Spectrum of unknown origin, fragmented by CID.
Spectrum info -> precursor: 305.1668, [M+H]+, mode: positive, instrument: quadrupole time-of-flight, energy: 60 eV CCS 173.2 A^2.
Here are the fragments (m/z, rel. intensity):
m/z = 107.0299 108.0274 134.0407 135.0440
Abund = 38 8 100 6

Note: [M+H]+ assumed; M = 305.1668 - 1.0073 = 304.1595 Da.
Mass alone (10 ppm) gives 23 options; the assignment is C17H21FN2O2, error +2.7 ppm, RDBE 8.
Going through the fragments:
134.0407 C8H5FN+, loss of C9H17NO2
107.0299 C7H4F+, loss of C10H18N2O2
Correct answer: N#Cc1cc(CN2CCOCC2C2CCCC2O)ccc1F with formula C17H21FN2O2
